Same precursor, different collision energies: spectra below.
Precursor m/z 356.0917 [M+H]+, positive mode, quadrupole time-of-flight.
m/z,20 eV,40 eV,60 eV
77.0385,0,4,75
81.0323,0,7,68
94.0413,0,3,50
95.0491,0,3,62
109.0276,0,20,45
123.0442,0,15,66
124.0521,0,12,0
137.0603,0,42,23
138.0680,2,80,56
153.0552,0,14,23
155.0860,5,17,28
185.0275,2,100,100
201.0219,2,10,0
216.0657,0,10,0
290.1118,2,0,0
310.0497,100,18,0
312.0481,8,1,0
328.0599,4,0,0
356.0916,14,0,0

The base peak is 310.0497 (C12H12N3O5S+) when the collision energy is low and 185.0275 (C8H9O3S+) when it is high.
FRAGMENTS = 310.0497 C12H12N3O5S+, 185.0275 C8H9O3S+, 137.0603 C8H9O2+, 124.0521 C5H6N3O+, 123.0442 C7H7O2+, 95.0491 C6H7O+, 94.0413 C4H4N3+, 77.0385 C6H5+
FORMULA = C14H17N3O6S
SMILES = N(c1cc(C(=O)OCC)n[nH]1)S(=O)(=O)c1ccc(OC)c(OC)c1
